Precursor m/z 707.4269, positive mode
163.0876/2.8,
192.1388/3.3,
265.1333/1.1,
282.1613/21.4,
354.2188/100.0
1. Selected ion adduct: [2M+H]+
2. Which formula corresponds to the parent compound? C21H27N3O2
3. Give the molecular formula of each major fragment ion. 354.2188 C21H28N3O2+; 282.1613 C17H20N3O+; 192.1388 C12H18NO+
4. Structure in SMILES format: CC1(C)COC(c2ccccc2)CN1C(=O)Cc1n[nH]c2c1CCCC2
5. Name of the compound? 1-(5,5-dimethyl-2-phenylmorpholin-4-yl)-2-(4,5,6,7-tetrahydro-1H-indazol-3-yl)ethan-1-one
6. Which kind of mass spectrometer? Bruker timsTOF Pro 2
7. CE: 40 eV
8. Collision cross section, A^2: 267.0
